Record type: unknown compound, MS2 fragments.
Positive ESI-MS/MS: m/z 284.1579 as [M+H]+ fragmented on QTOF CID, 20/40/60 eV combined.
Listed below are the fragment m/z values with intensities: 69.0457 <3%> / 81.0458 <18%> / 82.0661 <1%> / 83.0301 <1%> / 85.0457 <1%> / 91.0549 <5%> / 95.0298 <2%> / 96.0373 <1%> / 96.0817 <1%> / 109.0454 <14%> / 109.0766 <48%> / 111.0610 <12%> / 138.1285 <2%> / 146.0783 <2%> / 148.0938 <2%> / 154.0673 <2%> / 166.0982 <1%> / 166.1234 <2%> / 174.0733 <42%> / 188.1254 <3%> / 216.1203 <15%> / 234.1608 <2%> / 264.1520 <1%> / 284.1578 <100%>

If [M+H]+ is correct, the neutral compound is 284.1579 - 1.0073 = 283.1506 Da.
10 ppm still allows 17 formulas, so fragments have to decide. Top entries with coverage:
C14H19F2N3O +3.5 ppm, 87%
C14H22FN3S -4.3 ppm, 47%
C17H18FN3 +7.6 ppm, 47%
C7H16F3N9 +9.0 ppm, 36%
C13H21N3O4 -9.1 ppm, 34%
Under C14H19F2N3O, m/z 188.1254 reads as C10H16F2N+; under C17H18FN3 it has no valid formula.
Fragment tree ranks C14H19F2N3O first (+3.5 ppm, RDBE 6).
Explaining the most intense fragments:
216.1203 C11H16F2NO+, loss of C3H4N2
174.0733 C8H10F2NO+, loss of C6H10N2
109.0766 C6H9N2+, loss of C8H11F2NO
69.0457 C3H5N2+, loss of C11H15F2NO
Best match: C(C)C(C(=O)N1CCC2(CC1)CC2(F)F)n1cccn1 [C14H19F2N3O]
